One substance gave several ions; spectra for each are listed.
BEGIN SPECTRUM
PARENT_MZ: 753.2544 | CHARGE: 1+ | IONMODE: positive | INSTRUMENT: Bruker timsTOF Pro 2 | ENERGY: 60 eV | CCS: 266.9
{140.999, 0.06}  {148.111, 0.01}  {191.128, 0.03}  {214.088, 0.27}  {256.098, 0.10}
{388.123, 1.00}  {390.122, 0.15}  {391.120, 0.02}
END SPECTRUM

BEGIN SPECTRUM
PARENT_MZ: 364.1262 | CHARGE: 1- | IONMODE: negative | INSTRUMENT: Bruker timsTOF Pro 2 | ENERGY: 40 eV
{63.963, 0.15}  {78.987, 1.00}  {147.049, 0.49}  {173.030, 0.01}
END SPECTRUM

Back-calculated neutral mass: 365.1326 from 753.2544 as [2M+Na]+; 365.1335 from 364.1262 as [M-H]-.
Formula: C15H27NO5S2. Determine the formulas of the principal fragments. from the [2M+Na]+ precursor, 388.123 C15H27NNaO5S2+; 256.098 C10H19NNaO3S+; 214.088 C8H17NNaO2S+; 140.999 C4H6NaO2S+. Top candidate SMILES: CCCCN(C(=O)CS(=O)(=O)C1CCCC1)C1CCS(=O)(=O)C1.
